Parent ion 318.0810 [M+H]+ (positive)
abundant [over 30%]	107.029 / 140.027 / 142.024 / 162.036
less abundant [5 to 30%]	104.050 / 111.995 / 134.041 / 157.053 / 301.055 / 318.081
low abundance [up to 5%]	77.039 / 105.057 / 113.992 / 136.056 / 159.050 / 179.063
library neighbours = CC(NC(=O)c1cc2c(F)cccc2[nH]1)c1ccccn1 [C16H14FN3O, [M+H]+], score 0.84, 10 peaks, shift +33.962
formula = C16H13ClFN3O
diagnostic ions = 77.039 = phenyl
groups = amide, benzene ring, pyridine, indole, aryl fluoride, aryl chloride
smiles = n1cc(Cl)ccc1C(C)NC(=O)c1cc2c(F)cccc2[nH]1
name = N-[(1R)-1-(5-chloropyridin-2-yl)ethyl]-4-fluoro-1H-indole-2-carboxamide
instrument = Bruker timsTOF Pro 2
collision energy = stepped 20/40/60 eV
ccs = 174.9
